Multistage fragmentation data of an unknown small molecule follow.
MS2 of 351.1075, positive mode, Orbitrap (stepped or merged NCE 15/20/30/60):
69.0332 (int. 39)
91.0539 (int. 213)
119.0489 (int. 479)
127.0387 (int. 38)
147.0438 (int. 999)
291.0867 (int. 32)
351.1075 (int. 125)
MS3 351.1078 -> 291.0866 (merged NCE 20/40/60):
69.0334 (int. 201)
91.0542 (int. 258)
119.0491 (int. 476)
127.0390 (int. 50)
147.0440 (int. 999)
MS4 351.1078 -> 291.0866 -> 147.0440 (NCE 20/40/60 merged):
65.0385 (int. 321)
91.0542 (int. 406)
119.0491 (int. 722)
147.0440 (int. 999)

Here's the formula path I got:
C17H19O8+ -(C2H4O2)-> C15H15O6+ -(C6H8O4)-> C9H7O2+
- Identify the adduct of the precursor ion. [M+H-H2O]+
- Formula: C17H20O9
- 2D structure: CC(=O)OC1C(O)C(CO)OC(O)C1OC(=O)C=Cc1ccc(O)cc1
